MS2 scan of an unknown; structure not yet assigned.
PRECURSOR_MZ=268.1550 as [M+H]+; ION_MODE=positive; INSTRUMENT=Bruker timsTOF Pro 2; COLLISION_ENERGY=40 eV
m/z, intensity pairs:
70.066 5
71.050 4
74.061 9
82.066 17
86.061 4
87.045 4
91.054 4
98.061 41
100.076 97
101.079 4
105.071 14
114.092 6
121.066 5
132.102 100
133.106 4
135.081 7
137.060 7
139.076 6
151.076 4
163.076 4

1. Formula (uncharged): C14H21NO4
2. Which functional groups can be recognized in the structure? alcohol, methoxy, tertiary amine, benzene ring
3. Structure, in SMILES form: COCC(O)CN1CCOc2cc(OC)ccc2C1
